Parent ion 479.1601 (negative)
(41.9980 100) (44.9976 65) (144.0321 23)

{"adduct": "[M+HCOO]-", "formula": "C20H26N4O5S", "fragments": "41.9980 CNO-", "name": "N-(4-METHYLCYCLOHEXYL)-5-[4-(MORPHOLINE-4-SULFONYL)PHENYL]-1,3,4-OXADIAZOLE-2-CARBOXAMIDE", "smiles": "CC1CCC(NC(=O)c2nnc(-c3ccc(S(=O)(=O)N4CCOCC4)cc3)o2)CC1", "instrument": "Orbitrap ID-X", "collision_energy": "NCE 60"}
